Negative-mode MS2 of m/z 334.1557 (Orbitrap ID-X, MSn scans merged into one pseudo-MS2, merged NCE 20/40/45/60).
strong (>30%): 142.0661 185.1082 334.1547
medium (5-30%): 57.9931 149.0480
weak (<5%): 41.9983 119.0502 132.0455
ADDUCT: [M-H]-
NEUTRAL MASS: 335.1634
FORMULA: C20H21N3O2
PRECURSOR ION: C20H20N3O2-
FRAGMENTS: 185.1082 C12H13N2-; 149.0480 C8H7NO2-; 142.0661 C10H8N-
DIAGNOSTIC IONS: 41.9983 = cyanate
NAME: Tubastatin A
SMILES: c1ccc2c3c(n(Cc4ccc(C(=O)NO)cc4)c2c1)CCN(C)C3
